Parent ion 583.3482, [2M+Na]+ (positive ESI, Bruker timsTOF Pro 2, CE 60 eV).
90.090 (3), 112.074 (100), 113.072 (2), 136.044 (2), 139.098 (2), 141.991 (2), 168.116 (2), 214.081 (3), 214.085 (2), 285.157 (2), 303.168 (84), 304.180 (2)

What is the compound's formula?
C15H24N2O3
2D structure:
CC(C)Oc1cccc(CNC(=O)N(C)C(C)CO)c1
